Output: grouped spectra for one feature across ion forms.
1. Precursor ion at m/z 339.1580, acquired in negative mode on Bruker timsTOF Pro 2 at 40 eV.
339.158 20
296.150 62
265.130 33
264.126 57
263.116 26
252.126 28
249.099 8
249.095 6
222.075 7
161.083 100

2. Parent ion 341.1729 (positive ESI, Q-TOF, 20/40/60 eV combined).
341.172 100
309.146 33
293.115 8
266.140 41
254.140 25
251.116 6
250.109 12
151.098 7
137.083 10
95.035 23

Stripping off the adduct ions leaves 340.1653 from 339.1580 as [M-H]-; 340.1656 from 341.1729 as [M+H]+.
FORMULA	C17H20N6O2
FRAGMENTS	from the [M+H]+ precursor, 309.146 C16H17N6O+, 293.115 C15H13N6O+, 266.140 C15H16N5+, 254.140 C14H16N5+, 250.109 C14H12N5+
SMILES	c1cc(Nc2cc(C(C)C)nc3ncnn23)ccc1CNC(=O)OC
